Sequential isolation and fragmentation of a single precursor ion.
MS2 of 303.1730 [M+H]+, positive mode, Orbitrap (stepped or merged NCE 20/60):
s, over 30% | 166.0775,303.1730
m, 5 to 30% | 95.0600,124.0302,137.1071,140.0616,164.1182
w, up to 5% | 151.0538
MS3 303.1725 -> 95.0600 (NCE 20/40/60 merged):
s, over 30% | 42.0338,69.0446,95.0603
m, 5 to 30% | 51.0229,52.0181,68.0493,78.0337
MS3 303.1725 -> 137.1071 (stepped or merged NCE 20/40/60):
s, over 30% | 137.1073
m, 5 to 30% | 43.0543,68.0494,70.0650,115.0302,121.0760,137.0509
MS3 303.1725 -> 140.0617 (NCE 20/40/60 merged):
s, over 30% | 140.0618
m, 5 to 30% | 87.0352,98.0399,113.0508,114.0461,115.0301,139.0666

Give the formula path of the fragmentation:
C15H20FN6+ -(C9H13N3)-> C6H7FN3+
- Identify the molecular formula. C15H19FN6
- Structure, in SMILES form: CC(C)c1nccc(N2CCN(c3ncc(F)cn3)CC2)n1
